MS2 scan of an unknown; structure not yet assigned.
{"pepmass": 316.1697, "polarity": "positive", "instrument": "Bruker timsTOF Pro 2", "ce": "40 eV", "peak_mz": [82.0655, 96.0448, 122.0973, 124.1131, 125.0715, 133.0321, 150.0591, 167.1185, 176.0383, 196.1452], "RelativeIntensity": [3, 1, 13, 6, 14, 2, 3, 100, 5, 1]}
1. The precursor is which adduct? [M+H]+
2. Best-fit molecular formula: C14H25N3O3S
3. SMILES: CS(=O)(=O)C1CCN(C(=O)NCC2CCN(C3CC3)C2)C1
